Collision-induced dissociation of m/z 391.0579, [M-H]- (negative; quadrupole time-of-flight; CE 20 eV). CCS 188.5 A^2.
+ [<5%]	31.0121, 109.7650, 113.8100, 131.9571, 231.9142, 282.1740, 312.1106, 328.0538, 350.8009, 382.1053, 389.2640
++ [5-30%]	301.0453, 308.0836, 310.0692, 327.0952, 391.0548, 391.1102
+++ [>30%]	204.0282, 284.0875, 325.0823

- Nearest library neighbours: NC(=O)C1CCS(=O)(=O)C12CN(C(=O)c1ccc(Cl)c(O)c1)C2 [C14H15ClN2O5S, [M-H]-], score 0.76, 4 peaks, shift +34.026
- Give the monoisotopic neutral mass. 392.0654
- Formulas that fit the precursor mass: C15H15F3N2O5S (-0.5 ppm), C13H22Cl2O9 (+2.8 ppm), C11H17N6O6PS (-4.1 ppm), C19H7F3N6O (+4.7 ppm); 215 CHNOPSFCl formulas within 10 ppm
- Based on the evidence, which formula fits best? C15H15F3N2O5S
- Major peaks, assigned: 327.0952 C15H14F3N2O3-; 325.0823 C15H12F3N2O3-; 204.0282 C8H5F3NO2-
- Neutral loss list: O2S (sulfur dioxide) to 327.0952
- Structure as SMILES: FC(F)(F)c1ccc(C(=O)N2CC3(C2)C(C(N)=O)CCS3(=O)=O)cc1O
